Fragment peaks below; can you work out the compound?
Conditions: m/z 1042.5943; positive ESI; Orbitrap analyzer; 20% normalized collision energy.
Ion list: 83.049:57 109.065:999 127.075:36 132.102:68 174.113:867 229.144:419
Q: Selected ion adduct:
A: [M+H]+
Q: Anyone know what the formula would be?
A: C53H87NO19
Q: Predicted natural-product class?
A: Polyketides > Macrolides
Q: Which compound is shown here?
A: Tylvalosin
Q: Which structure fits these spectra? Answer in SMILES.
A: CCC1OC(=O)CC(OC(C)=O)C(C)C(OC2OC(C)C(OC3CC(C)(O)C(OC(=O)CC(C)C)C(C)O3)C(N(C)C)C2O)C(CC=O)CC(C)C(=O)C=CC(C)=CC1COC1OC(C)C(O)C(OC)C1OC
